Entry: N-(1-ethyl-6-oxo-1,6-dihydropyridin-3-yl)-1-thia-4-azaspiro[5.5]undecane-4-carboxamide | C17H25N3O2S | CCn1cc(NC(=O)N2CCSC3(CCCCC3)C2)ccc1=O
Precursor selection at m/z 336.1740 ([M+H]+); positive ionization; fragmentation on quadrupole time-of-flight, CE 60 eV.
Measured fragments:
HIGH [above 30% of base peak]: 119.024 [C6H3N2O+] / 137.035 [C6H5N2O2+]
MID [5-30%]: 91.029 [C5H3N2+] / 165.066 [C8H9N2O2+]
LOW [below 5%]: 76.018 [C5H2N+] / 109.040 [C5H5N2O+]
CCS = 187.7
